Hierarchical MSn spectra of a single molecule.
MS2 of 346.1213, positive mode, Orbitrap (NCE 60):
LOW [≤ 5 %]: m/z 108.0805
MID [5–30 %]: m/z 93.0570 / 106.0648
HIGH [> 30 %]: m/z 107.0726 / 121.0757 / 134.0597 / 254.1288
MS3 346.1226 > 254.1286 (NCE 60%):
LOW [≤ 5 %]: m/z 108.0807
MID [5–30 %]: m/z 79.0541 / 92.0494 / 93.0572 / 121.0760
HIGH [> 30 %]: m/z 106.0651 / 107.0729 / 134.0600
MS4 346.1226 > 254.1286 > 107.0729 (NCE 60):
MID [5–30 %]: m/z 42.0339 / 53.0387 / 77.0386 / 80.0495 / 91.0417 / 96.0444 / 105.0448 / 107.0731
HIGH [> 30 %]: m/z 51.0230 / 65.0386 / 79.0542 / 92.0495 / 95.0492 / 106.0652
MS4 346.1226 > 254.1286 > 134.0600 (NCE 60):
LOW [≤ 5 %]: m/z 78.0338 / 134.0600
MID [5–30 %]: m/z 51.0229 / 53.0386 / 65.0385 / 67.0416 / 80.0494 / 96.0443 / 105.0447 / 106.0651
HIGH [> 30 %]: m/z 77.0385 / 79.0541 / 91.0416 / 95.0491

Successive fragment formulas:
C17H20N3O3S+ -(C2H4O2S)-> C15H16N3O+ -(C8H7N2O)-> C7H9N+
C17H20N3O3S+ -(C2H4O2S)-> C15H16N3O+ -(C7H8N2)-> C8H8NO+
Adduct: [M+H]+
Formula: C17H19N3O3S
Smiles: Cc1ccc(CC(=O)Nc2cccc(N3CCCS3(=O)=O)c2)cn1
